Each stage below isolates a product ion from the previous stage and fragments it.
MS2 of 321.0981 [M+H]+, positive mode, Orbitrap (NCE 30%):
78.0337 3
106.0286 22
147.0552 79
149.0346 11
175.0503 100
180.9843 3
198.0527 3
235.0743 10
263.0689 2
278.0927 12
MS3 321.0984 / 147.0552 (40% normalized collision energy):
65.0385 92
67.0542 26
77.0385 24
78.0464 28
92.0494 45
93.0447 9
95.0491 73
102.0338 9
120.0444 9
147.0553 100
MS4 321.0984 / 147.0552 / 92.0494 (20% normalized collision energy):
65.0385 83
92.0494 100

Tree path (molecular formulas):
C17H13N4O3+, minus C9H6N2O2 gives C8H7N2O+, minus C2HNO gives C6H6N+
{"formula": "C17H12N4O3", "smiles": "COc1ccc(-c2noc(-c3cc(-c4cccnc4)on3)n2)cc1", "name": "3-{3-[3-(4-methoxyphenyl)-1,2,4-oxadiazol-5-yl]-1,2-oxazol-5-yl}pyridine"}
